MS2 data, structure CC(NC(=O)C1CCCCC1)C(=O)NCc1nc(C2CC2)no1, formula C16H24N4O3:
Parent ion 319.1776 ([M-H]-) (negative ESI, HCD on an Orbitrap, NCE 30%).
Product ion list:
mz: [41.998, 71.025, 73.040, 85.040, 97.040, 98.012, 99.019, 124.051, 125.035, 126.092, 142.062, 166.087, 169.049, 180.102, 197.129, 209.104, 209.129, 234.124, 252.135, 319.177]
RelativeIntensity: [28.2, 100.0, 2.8, 3.2, 2.7, 31.1, 23.8, 4.0, 20.4, 3.5, 13.1, 2.3, 9.7, 13.2, 18.0, 2.3, 7.9, 4.3, 4.6, 3.8]
annotation: ["CNO-", "C2H3N2O-", null, "C3H5N2O-", "C4H5N2O-", null, null, "C5H6N3O-", "C5H5N2O2-", "C7H12NO-", null, "C9H12NO2-", null, "C10H14NO2-", "C10H17N2O2-", "C9H13N4O2-", "C11H17N2O2-", null, null, "C16H23N4O3-"]
